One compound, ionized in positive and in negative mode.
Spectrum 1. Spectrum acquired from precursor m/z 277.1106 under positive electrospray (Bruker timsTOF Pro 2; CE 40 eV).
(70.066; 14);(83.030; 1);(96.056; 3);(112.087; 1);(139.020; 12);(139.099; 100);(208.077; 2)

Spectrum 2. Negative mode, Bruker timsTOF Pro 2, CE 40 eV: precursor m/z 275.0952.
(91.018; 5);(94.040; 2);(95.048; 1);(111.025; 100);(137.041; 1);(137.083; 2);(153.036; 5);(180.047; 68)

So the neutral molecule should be 276.1033 from 277.1106 as [M+H]+; 276.1025 from 275.0952 as [M-H]-.
FORMULA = C13H13FN4O2
FRAGMENTS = from the [M+H]+ precursor, 139.020 C7H4FO2+; 70.066 C4H8N+
SMILES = Oc1c(F)cccc1C(=O)N1CCn2cnnc2C1C
NAME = 2-fluoro-6-{8-methyl-5H,6H,7H,8H-[1,2,4]triazolo[4,3-a]pyrazine-7-carbonyl}phenol
